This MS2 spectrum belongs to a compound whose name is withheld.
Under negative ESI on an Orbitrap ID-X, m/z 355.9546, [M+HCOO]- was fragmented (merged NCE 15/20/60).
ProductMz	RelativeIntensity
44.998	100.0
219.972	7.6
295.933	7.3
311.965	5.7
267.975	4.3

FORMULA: C13H7Cl2NO2S
RDBE: 10
SMILES: CSc1cc(-c2ccc(Cl)c(Cl)c2)oc(=O)c1C#N
